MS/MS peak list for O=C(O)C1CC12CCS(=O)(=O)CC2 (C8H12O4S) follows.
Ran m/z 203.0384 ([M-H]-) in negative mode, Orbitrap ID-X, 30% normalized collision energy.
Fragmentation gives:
peaks = [(63.9619,100,"O2S-"),(64.9697,43,"HO2S-"),(78.9854,8,"CH3O2S-"),(95.0861,8,"C7H11-"),(137.0602,5,"C8H9O2-"),(139.0757,70,"C8H11O2-"),(159.0476,7,"C7H11O2S-"),(203.0374,34,"C8H11O4S-")]
